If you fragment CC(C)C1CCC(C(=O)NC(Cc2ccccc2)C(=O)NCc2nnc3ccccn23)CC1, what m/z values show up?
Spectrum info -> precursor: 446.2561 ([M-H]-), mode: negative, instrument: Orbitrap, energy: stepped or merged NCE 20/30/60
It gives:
| m/z | rel. int. | ion |
|---|---|---|
| 277.108 | 999 | C16H13N4O- |
| 118.040 | 600 | C6H4N3- |
| 446.254 | 286 | C26H32N5O2- |
| 168.138 | 127 |  |
| 41.998 | 92 | CNO- |
| 158.060 | 63 |  |
| 172.038 | 56 |  |
| 91.029 | 51 |  |
